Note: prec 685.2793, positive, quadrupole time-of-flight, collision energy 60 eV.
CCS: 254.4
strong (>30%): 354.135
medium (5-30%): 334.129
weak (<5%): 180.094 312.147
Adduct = [2M+Na]+
Formula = C16H18FN5O2
